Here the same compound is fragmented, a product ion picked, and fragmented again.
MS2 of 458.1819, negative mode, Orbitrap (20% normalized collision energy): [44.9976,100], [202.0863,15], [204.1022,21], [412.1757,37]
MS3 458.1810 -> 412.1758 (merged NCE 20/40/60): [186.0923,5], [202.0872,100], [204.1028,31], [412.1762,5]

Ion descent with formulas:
C24H28NO8- -(CH2O2)-> C23H26NO6-
1. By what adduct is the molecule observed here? [M+HCOO]-
2. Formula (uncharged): C23H27NO6
3. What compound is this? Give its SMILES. C(O)(CCNC(=O)C1(c2ccccc2OC)CCOCC1)c1ccc2c(c1)OCO2
